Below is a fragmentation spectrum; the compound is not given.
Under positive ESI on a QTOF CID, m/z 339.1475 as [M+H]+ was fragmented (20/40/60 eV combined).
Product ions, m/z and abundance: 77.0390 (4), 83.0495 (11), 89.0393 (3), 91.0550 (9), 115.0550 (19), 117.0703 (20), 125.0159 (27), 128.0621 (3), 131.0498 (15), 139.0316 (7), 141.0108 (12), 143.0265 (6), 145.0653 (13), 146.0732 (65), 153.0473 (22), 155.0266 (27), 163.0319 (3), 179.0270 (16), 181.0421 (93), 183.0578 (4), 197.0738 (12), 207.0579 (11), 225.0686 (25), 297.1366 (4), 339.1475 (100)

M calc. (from [M+H]+): 339.1475 - 1.0073 = 338.1402 Da
Formula: C17H23ClN2O3, +1.5 ppm, RDBE 7 (one of 54 candidates at 10 ppm).
Product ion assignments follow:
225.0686 C12H14ClO2+, loss of C5H10N2O
181.0421 C10H10ClO+, loss of C7H14N2O2
179.0270 C10H8ClO+, loss of C7H16N2O2
155.0266 C8H8ClO+, loss of C9H16N2O2
153.0473 C9H10Cl+, loss of C8H14N2O3
131.0498 C9H7O+, loss of C8H17ClN2O2
125.0159 C7H6Cl+, loss of C10H18N2O3; chlorobenzyl
Portions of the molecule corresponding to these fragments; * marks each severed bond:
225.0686 *Cc1cc(Cl)ccc1OCC1CCCO1
155.0266 *COc1ccc(Cl)cc1C*
125.0159 *Cc1cc(Cl)ccc1*
The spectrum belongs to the C17H23ClN2O3 compound O=C1CCN(Cc2cc(Cl)ccc2OCC2CCCO2)CCN1.
Isomers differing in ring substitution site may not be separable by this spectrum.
